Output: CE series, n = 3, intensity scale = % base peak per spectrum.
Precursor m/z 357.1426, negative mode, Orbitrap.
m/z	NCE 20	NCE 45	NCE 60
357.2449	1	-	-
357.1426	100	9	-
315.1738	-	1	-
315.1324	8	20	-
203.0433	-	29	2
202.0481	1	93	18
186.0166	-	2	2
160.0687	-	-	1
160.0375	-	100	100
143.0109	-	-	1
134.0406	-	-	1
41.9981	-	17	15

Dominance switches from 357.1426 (C17H20F3N2O3-) to 160.0375 (C7H5F3N-) across the collision energy range.
adduct	[M-H]-
fragments	315.1324 C15H18F3N2O2-, 203.0433 C8H6F3N2O-, 202.0481 C9H7F3NO-, 160.0375 C7H5F3N-, 41.9981 CNO-
formula	C17H21F3N2O3
smiles	CC(=O)Nc1cc(C(=O)NC2CCC(CO)CC2)cc(C(F)(F)F)c1
